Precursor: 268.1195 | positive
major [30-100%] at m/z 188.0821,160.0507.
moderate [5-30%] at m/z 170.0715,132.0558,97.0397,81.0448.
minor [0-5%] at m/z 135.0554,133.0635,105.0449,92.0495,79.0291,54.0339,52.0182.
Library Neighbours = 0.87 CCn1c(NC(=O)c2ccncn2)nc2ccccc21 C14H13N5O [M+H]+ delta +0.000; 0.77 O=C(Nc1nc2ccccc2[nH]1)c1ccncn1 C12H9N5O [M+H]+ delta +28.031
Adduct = [M+H]+
Candidate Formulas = C14H13N5O (+0.8 ppm), C11H22FNOS2 (-1.7 ppm), C14H21NS2 (+2.6 ppm), C11H14FN5O2 (-3.5 ppm); 6 CHNOPSFCl formulas within 5 ppm
Formula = C14H13N5O
Fragments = 188.0821 C10H10N3O+; 170.0715 C10H8N3+; 160.0507 C8H6N3O+; 132.0558 C7H6N3+; 81.0448 C4H5N2+
Smiles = n1ccncc1C(=O)Nc1nc2ccccc2n1CC
Instrument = Orbitrap ID-X
Collision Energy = 60% (normalized)
